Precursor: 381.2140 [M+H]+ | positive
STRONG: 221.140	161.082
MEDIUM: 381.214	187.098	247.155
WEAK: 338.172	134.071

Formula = C19H24N8O
Fragments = 221.140 C11H17N4O+, 187.098 C10H11N4+, 161.082 C8H9N4+
Groups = piperazine; morpholine; pyrazole; pyrimidine
Smiles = c1cn2nccc2nc1N1CCN(c2nc(C)cc(N3CCOCC3)n2)CC1
Instrument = Orbitrap ID-X
Collision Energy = 45% (normalized)
